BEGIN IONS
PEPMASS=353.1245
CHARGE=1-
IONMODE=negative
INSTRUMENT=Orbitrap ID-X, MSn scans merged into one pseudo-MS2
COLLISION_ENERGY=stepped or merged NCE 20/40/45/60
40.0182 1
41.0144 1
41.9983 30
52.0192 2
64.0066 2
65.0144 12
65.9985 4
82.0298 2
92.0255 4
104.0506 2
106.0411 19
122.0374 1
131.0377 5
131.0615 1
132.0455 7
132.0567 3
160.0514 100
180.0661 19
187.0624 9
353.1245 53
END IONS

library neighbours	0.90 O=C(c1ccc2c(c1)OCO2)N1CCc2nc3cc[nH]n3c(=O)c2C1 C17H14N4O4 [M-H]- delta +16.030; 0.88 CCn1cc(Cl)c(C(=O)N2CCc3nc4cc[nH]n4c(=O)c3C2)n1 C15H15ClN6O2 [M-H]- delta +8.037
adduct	[M-H]-
formula	C18H18N4O4
smiles	COc1cc(OC)cc(C(=O)N2CCc3nc4cc[nH]n4c(=O)c3C2)c1
